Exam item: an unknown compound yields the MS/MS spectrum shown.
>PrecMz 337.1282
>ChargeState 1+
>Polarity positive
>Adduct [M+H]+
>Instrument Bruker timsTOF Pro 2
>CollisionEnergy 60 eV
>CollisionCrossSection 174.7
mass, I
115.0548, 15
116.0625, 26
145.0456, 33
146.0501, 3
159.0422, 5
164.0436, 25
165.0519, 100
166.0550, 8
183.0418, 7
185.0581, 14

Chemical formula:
C16H15F3N4O
Annotated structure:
O=C(N1CC(n2ccnn2)C1)C1(c2cccc(C(F)(F)F)c2)CC1
